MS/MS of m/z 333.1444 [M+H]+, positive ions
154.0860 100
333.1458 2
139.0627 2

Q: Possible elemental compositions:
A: C17H20N2O5 (-0.3 ppm), C20H25ClS (+1.7 ppm), C18H24N2S2 (-2.9 ppm), C13H27F2O3PS (-4.6 ppm); 29 CHNOPSFCl formulas within 5 ppm
Q: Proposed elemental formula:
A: C17H20N2O5
Q: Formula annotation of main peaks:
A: 154.0860 C8H12NO2+
Q: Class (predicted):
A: Benzenoids > Benzene and substituted derivatives
Q: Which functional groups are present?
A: methoxy, urea, benzene ring
Q: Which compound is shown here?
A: 1,3-bis(2,4-dimethoxyphenyl)urea
Q: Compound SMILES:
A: COc1ccc(NC(=O)Nc2ccc(OC)cc2OC)c(OC)c1
Q: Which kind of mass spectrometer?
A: Orbitrap ID-X
Q: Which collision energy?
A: NCE 20%
